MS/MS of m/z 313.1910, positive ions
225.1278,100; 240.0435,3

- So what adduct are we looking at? [M+H]+
- Formula: C19H24N2O2
- Proposed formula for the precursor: C19H25N2O2+
- What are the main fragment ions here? 225.1278 C16H17O+
- Candidate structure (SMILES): Cc1cc(C)cc(Oc2ccc(CNC(=O)C(C)N)cc2C)c1
- Which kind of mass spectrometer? Orbitrap ID-X
- Which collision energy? NCE 20%
